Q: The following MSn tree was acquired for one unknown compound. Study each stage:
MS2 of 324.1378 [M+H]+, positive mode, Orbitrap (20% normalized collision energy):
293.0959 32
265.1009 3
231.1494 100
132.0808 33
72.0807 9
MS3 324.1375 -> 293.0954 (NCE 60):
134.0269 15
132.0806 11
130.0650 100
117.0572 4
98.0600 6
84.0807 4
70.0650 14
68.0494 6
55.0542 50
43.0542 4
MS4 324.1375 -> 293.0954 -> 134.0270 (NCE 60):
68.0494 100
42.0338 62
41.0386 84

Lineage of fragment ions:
C15H22N3O3S+ -(CH5N)-> C14H17N2O3S+ -(C10H9NO)-> C4H8NO2S+
Chemical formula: C15H21N3O3S
SMILES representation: c1ccc2c(c1)CC(C(=O)N1CCCC1)N(S(=O)(=O)NC)C2
